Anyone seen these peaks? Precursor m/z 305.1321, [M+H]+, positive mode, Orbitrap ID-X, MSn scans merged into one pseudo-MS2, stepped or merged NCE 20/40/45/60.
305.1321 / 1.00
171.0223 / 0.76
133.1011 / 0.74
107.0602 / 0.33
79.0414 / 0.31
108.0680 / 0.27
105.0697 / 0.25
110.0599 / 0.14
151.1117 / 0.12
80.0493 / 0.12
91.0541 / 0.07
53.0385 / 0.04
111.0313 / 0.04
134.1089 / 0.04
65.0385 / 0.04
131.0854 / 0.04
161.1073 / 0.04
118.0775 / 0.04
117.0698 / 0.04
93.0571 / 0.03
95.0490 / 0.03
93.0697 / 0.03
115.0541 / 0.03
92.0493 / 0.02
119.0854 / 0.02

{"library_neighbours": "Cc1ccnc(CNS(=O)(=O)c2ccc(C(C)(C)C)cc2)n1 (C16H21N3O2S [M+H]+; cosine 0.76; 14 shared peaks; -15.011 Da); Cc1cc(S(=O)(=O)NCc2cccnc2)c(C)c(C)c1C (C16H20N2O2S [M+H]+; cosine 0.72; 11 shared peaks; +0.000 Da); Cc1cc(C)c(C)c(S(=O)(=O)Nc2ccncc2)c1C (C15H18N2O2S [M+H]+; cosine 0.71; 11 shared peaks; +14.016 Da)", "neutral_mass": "304.1245", "formula": "C16H20N2O2S", "smiles": "Cc1cc(C)c(C)c(S(=O)(=O)NCc2ccccn2)c1C"}
